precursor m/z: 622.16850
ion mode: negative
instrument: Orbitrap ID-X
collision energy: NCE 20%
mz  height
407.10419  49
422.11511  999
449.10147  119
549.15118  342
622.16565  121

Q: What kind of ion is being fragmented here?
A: [M-H]-
Q: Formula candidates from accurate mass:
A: C21H43Cl2F3N3O4PS2 (-0.6 ppm), C29H27F2N7O5S (-0.8 ppm), C41H26N3O2P (-0.8 ppm), C16H32ClF5N9O7P (-2.1 ppm); 424 CHNOPSFCl formulas within 5 ppm
Q: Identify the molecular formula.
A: C29H27F2N7O5S
Q: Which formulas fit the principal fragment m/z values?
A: 549.15118 C27H23F2N6O3S-
Q: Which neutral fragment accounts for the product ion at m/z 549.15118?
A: C2H3NO2
Q: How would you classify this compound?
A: Benzene and substituted derivatives / N-phenylureas
Q: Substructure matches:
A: methoxy, tertiary amine, urea, benzene ring, thiophene, pyrimidine, aryl fluoride
Q: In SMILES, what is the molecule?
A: c1cc(F)c(Cn2c(=O)n(-c3ccc(OC)nn3)c(=O)c3c(CN(C)C)c(-c4ccc(NC(=O)NOC)cc4)sc32)c(F)c1
Q: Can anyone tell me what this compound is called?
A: Relugolix
